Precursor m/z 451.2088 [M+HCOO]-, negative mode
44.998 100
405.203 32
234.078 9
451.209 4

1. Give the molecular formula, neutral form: C22H26N6O2
2. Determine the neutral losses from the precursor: CH2O2 (formic acid from the adduct) to 405.203
3. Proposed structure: CC(C)OCCCNC(=O)CCc1nnc2c3cc(-c4ccccc4)nn3ccn12
4. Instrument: Orbitrap ID-X
5. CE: merged NCE 15/20/60
